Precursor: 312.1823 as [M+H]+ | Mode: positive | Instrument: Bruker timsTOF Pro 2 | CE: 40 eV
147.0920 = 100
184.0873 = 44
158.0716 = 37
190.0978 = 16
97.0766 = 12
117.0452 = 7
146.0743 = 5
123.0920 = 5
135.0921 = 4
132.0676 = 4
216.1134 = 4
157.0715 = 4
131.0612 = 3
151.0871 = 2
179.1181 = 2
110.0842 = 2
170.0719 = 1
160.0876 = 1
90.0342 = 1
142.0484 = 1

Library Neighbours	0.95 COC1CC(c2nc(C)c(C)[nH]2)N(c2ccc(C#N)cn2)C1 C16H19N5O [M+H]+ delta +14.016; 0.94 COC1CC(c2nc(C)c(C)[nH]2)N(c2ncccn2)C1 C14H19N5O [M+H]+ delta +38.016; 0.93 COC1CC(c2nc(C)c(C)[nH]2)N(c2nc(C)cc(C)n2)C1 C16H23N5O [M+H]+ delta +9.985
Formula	C17H21N5O
Groups	methoxy, nitrile, pyridine, pyrrolidine, imidazole
Smiles	COC1CC(c2nc(C)c(C)[nH]2)N(c2ccc(C#N)c(C)n2)C1
